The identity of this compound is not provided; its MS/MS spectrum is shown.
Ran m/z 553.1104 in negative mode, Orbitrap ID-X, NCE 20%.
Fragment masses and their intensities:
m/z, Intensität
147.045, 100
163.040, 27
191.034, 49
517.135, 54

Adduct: [M+Cl]-
Neutral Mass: 518.1424
Precursor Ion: C25H26ClO12-
Fragments: 517.135 C25H25O12-, 191.034 C10H7O4-, 163.040 C9H7O3-, 147.045 C9H7O2-
Neutral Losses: ClH (hydrogen chloride) to 517.135
Diagnostic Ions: 163.040 = coumarate
Formula: C25H26O12
Rdbe: 13
Class: Phenylpropanoids and polyketides / Cinnamic acids and derivatives
Np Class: Terpenoids / Monoterpenoids / Iridoids monoterpenoids
Groups: ester; lactone; phenol; alcohol; glycoside; benzene ring
Smiles: O=C(C=Cc1ccc(O)cc1)OCC1=CC2OC(=O)C3=COC(OC4OC(CO)C(O)C(O)C4O)C1C32
Name: 10-O-Coumaroyl-10-O-deacetylasperuloside
Reported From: Daphniphyllum himalense, Daphniphyllum himalaense, Daphniphyllum angustifolium
